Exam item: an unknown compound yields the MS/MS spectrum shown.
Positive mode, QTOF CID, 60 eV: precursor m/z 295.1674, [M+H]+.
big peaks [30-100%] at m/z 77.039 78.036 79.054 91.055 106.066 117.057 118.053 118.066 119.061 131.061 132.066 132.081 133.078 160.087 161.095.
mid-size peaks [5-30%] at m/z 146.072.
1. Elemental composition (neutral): C16H18N6
2. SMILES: CN(C)c1ccc(C2CCCN2c2ncccc2C#N)nn1
